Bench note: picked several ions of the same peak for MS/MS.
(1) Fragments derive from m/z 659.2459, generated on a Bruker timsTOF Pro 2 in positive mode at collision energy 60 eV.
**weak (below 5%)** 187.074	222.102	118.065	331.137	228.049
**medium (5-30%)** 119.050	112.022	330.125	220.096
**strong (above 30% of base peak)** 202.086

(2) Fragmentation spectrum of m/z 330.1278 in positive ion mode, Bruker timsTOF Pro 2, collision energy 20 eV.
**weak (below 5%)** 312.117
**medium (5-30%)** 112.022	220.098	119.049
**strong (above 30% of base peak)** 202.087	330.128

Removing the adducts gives 329.1193 from 659.2459 as [2M+H]+; 329.1205 from 330.1278 as [M+H]+.
formula	C17H19N3O2S
fragments	from the [2M+H]+ precursor, 202.086 C12H12NO2+, 119.050 C8H7O+, 112.022 C5H6NS+
smiles	c1ccc(C(=O)NCc2nc(C)cs2)cc1CN1CCCC1=O
name	N-[(4-methyl-1,3-thiazol-2-yl)methyl]-3-[(2-oxopyrrolidin-1-yl)methyl]benzamide
